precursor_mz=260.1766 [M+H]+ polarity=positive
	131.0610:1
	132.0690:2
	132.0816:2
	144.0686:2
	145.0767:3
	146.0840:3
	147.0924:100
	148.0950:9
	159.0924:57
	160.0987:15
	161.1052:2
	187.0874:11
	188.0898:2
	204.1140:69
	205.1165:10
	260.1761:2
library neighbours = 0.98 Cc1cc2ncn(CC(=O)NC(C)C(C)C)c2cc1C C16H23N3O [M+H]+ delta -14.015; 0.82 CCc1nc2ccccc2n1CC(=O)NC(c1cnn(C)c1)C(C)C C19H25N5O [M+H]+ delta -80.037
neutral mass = 259.1685
formula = C15H21N3O
neutral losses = C4H8 (butene) to 204.1140
groups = amide; benzene ring; imidazole
smiles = Cc1cc2ncn(CC(=O)NC(C)(C)C)c2cc1C
instrument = Bruker timsTOF Pro 2
collision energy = 40 eV
ccs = 168.2
